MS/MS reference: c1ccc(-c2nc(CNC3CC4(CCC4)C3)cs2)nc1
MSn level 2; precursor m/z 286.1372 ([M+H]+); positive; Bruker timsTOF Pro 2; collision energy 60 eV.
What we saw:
|m/z|RA|label|
|-----|-----|-----|
|105.046|100||
|70.996|36||
|78.035|23|C5H4N+|
|175.033|21|C9H7N2S+|
|131.061|10||
|77.040|6|C6H5+|
|91.055|3|C7H7+|
|79.055|2|C6H7+|
